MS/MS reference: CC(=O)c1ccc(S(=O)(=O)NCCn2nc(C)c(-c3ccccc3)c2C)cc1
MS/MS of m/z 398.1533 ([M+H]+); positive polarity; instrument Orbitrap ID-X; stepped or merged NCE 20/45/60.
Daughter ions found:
s [above 30% of base peak]: m/z 173.107,398.153
m [5-30%]: m/z 91.054,119.049,147.055,183.011,185.107,226.053
